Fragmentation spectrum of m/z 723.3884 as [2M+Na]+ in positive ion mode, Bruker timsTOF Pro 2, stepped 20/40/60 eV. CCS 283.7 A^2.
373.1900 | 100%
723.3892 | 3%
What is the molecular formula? C22H26N2O2
